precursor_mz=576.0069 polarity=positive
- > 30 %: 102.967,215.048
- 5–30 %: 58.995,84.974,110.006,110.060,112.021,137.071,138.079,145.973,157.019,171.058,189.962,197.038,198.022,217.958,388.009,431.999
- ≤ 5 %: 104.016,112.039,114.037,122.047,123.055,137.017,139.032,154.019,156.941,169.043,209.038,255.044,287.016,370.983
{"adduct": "[M+H]+", "formula": "C17H17N7O8S4", "fragments": "388.009 C13H14N3O5S3+, 217.958 C6H4NO4S2+, 215.048 C8H11N2O3S+, 197.038 C8H9N2O2S+, 189.962 C5H4NO3S2+, 145.973 C4H4NOS2+, 102.967 C3H3S2+, 84.974 C3HOS+", "class": "Beta lactams", "smiles": "COC1(NC(=O)C2SC(=C(C(N)=O)C(=O)O)S2)C(=O)N2C(C(=O)O)=C(CSc3nnnn3C)CSC21", "name": "cefotetan", "instrument": "Orbitrap ID-X", "collision_energy": "NCE 15/20/60 merged"}
